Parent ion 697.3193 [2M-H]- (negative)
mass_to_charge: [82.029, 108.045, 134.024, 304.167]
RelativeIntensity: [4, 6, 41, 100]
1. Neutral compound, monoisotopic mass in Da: 349.1638
2. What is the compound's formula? C17H23N3O5
3. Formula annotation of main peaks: 304.167 C16H22N3O3-, 134.024 C7H4NO2-, 108.045 C6H6NO-
4. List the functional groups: carboxylic acid, amide, lactam, pyridine, piperazine
5. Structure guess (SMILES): CCCN1CCN(C(=O)c2cccn(CC(=O)O)c2=O)C(C)(C)C1=O
6. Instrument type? Bruker timsTOF Pro 2
7. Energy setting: 60 eV
8. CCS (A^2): 270.8
